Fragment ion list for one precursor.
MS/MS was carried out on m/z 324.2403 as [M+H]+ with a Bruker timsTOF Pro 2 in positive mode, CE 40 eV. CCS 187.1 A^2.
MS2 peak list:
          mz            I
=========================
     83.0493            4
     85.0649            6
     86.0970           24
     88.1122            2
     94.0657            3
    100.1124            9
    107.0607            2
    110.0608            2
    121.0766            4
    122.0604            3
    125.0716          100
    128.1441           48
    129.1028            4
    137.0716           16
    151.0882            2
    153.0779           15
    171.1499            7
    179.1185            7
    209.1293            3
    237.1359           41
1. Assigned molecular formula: C16H29N5O2
2. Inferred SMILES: CCCN(CC)CC(C)NC(=O)c1cn(C2CCOCC2)nn1
